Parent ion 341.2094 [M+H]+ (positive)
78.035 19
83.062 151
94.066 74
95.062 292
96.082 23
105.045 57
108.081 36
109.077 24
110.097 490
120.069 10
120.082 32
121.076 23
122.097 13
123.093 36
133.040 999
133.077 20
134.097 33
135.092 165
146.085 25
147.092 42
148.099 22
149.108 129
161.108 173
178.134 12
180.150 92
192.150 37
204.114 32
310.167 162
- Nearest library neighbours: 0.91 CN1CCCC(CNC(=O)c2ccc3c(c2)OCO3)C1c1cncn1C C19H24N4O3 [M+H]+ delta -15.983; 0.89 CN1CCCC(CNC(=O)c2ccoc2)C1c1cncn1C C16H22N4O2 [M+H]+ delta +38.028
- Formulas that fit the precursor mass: C16H33ClO5 (+1.4 ppm), C18H24N6O (+2.8 ppm), C17H34ClFOS (+5.4 ppm); 33 CHNOPSFCl formulas within 10 ppm
- Which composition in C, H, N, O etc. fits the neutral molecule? C18H24N6O
- Peak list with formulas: 310.167 C17H20N5O+, 161.108 C10H13N2+, 149.108 C9H13N2+, 135.092 C8H11N2+, 133.040 C7H5N2O+, 110.097 C7H12N+, 95.062 C5H7N2+, 83.062 C4H7N2+
- What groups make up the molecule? amide, tertiary amine, nitrile, piperidine, imidazole
- Annotated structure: CN1CCCC(CNC(=O)c2cc(C#N)cn2C)C1c1cncn1C
- Which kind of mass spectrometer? Bruker timsTOF Pro 2
- CE: 40 eV
- CCS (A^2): 191.1
